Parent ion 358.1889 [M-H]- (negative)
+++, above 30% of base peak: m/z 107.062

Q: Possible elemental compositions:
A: C18H25N5O3 (+1.2 ppm), C10H30ClN9OS (-5.8 ppm), C18H28ClF2N3 (+6.1 ppm), C10H26FN7O6 (+9.2 ppm); 41 CHNOPSFCl formulas within 10 ppm
Q: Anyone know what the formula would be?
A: C18H25N5O3
Q: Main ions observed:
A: 107.062 C6H7N2-
Q: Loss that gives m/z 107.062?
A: C12H17N3O3
Q: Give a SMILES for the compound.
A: Cc1ccc(NC(=O)NC(c2nc(C(C)C)no2)C2CCOCC2)cn1
Q: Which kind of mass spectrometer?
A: Bruker timsTOF Pro 2
Q: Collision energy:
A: 60 eV
Q: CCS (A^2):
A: 199.3
